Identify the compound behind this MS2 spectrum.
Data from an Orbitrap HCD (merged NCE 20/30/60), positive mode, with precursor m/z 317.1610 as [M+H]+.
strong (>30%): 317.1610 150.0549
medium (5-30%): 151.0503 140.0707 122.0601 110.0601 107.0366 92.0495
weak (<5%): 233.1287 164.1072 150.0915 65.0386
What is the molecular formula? C16H20N4O3. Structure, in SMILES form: c1(OC2CCCC2NC(=O)c2cncc(OC)c2C)cn[nH]c1.
